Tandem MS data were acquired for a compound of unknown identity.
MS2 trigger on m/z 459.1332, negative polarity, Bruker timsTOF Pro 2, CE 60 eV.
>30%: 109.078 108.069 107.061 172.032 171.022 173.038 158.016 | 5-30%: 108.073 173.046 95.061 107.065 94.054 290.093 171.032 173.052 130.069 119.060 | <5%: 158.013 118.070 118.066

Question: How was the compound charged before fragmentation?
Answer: [M+HCOO]-
Question: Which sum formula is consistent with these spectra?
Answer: C20H22N4O4S
Question: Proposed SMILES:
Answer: Cc1nn(CC(=O)NCc2ccco2)c(C)c1S(=O)(=O)N1CCc2ccccc21
